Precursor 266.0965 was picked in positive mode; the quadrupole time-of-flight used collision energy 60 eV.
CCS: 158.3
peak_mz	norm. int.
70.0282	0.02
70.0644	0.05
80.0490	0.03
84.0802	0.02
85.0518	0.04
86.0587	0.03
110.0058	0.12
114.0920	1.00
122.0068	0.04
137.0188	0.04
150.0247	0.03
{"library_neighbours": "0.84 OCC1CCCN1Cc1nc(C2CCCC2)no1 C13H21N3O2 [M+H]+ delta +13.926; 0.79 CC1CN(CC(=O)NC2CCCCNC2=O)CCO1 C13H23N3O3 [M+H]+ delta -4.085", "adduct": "[M+H]+", "neutral_mass": "265.0885", "formula": "C12H15N3O2S", "rdbe": "7", "smiles": "CC1COCCN1CC(=O)Nc1sccc1C#N"}
